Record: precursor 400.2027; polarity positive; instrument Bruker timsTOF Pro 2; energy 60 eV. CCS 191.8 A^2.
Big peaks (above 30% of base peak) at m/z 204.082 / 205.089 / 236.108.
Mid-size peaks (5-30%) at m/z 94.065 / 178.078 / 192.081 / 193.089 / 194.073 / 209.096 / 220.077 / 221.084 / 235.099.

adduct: [M+H]+
formula: C25H25N3O2
smiles: c1cc(-c2[nH]c3ccccc3c2CCC(=O)N(C)Cc2cccnc2)ccc1OC
